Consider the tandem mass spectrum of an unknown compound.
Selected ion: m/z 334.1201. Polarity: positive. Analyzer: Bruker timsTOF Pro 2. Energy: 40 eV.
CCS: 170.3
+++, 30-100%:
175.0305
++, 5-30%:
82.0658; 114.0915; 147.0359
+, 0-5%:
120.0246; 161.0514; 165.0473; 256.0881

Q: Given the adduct [M+H]+, what is the neutral mass? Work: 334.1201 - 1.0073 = 333.1128 Da.
Mass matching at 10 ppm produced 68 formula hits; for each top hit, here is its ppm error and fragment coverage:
C16H16FN3O4 +1.0 ppm, 100%
C10H20N7O2PS -2.6 ppm, 100%
C10H17FN7O3P +4.1 ppm, 100%
Tie-break: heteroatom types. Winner C16H16FN3O4 (+1.0 ppm, RDBE 10); runner-up C10H20N7O2PS needs more element kinds.
Fragments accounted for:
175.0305 C9H4FN2O+, loss of C7H13NO3
147.0359 C8H4FN2+, loss of C8H13NO4
114.0915 C6H12NO+, loss of C10H5FN2O3
82.0658 C5H8N+, loss of C11H9FN2O4
Hence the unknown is COCC1(C(=O)O)CCCN1C(=O)c1cc(F)cc2nccnc12, corresponding to C16H16FN3O4.
